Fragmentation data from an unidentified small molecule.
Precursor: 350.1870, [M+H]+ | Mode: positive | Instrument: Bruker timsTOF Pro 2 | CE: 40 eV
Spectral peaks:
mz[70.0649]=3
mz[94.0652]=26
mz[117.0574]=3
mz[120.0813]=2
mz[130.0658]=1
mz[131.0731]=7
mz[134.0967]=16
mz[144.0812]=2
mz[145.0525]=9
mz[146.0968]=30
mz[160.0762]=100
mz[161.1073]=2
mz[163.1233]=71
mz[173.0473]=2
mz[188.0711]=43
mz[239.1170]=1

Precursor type [M+H]+; M(neutral) = 350.1870 - 1.0073 = 349.1797 Da.
My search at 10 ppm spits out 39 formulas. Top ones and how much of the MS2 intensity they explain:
C18H24FN3O3 -1.3 ppm, 99%
C12H25FN7O2P +1.7 ppm, 99%
C21H23N3O2 +2.0 ppm, 99%
C18H27N3O2S -7.7 ppm, 99%
Tied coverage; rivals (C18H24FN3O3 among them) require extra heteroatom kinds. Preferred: C21H23N3O2, +2.0 ppm, RDBE 12.
Breaking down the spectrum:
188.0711 C11H10NO2+, loss of C10H14N2
163.1233 C10H15N2+, loss of C11H9NO2
160.0762 C10H10NO+, loss of C11H14N2O
146.0968 C10H12N+, loss of C11H12N2O2
145.0525 C9H7NO+, loss of C12H17N2O
134.0967 C9H12N+, loss of C12H12N2O2
131.0731 C9H9N+, loss of C12H15N2O2
94.0652 C6H8N+, loss of C15H16N2O2
70.0649 C4H8N+, loss of C17H16N2O2; pyrrolinium (proline/pyrrolidine immonium)
Substructures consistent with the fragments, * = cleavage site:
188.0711 *C(=O)Cc1c[nH]c2ccc(OC)cc12
163.1233 *N1CCCC1c1cccc(C)n1
160.0762 *Cc1c[nH]c2ccc(OC)cc12
146.0968 *CCCC(*)c1cccc(C)n1
ID: COc1ccc2[nH]cc(CC(=O)N3CCCC3c3cccc(C)n3)c2c1  FORMULA: C21H23N3O2
FYI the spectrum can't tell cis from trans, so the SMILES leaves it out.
